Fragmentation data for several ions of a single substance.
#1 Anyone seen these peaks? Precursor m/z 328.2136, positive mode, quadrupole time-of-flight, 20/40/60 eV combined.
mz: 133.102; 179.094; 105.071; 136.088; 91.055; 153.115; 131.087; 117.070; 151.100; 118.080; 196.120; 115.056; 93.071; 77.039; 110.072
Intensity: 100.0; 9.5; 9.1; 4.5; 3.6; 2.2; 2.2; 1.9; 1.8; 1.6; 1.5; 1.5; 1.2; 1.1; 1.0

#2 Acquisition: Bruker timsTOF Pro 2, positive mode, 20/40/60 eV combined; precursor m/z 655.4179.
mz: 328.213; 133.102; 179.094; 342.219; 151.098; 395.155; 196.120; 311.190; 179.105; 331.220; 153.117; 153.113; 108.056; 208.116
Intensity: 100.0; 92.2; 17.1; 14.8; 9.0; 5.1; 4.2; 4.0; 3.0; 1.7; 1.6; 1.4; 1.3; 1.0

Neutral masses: 327.2063 from 328.2136 as [M+H]+; 327.2053 from 655.4179 as [2M+H]+.
FORMULA	C18H25N5O
FRAGMENTS	from the [2M+H]+ precursor, 328.213 C18H26N5O+; 196.120 C8H14N5O+; 179.094 C8H11N4O+; 151.098 C7H11N4+; 133.102 C10H13+
SMILES	Cc1cc(C)c(CNC(=O)N2CCC(c3nnc[nH]3)CC2)c(C)c1
